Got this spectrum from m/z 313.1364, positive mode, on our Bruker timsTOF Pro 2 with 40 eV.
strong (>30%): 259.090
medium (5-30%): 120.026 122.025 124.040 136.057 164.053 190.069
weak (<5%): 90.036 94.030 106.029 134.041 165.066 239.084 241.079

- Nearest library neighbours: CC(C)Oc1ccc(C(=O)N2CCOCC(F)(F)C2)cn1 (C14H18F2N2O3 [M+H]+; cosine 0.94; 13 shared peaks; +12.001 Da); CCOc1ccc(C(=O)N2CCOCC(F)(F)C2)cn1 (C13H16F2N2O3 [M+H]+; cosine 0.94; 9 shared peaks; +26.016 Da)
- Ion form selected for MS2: [M+H]+
- What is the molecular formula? C15H18F2N2O3
- SMILES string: O=C(c1ccc(OCC2CC2)nc1)N1CCOCC(F)(F)C1
